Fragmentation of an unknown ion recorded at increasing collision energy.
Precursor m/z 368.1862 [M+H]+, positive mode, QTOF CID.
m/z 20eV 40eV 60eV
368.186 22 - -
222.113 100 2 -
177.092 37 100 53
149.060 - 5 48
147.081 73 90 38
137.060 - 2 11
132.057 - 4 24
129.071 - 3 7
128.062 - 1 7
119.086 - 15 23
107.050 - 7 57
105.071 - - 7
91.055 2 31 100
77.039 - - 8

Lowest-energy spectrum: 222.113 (C12H16NO3+) on top. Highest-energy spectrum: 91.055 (C7H7+) on top.
{"fragments": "222.113 C12H16NO3+, 177.092 C11H13O2+, 149.060 C9H9O2+, 147.081 C10H11O+, 137.060 C8H9O2+, 132.057 C9H8O+, 119.086 C9H11+, 107.050 C7H7O+", "formula": "C22H25NO4", "smiles": "c12ccc(C(C)(C)C(=O)NC3CCCOc4ccccc43)cc1OCCO2", "name": "2-(2,3-dihydro-1,4-benzodioxin-6-yl)-2-methyl-N-(2,3,4,5-tetrahydro-1-benzoxepin-5-yl)propanamide"}
